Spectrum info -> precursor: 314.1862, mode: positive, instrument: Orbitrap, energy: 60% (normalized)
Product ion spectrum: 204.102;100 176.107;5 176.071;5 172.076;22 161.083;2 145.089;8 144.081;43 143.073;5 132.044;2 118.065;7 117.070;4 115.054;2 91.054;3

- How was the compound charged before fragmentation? [M+H]+
- MONOISOTOPIC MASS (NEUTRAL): 313.1790
- For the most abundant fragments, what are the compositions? 204.102 C12H14NO2+, 172.076 C11H10NO+, 145.089 C10H11N+, 144.081 C10H10N+, 118.065 C8H8N+
- Write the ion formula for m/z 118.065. C8H8N+
- From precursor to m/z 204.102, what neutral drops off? C6H10N2
- Molecular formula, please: C18H23N3O2
- What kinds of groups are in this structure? amide; methoxy; aniline nitrogen; benzene ring; pyrrolidine
- State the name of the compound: N-(2-(1H-pyrrol-1-yl)ethyl)-4-(3-methoxypyrrolidin-1-yl)benzamide
- SMILES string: N1(c2ccc(C(=O)NCCn3cccc3)cc2)CCC(OC)C1
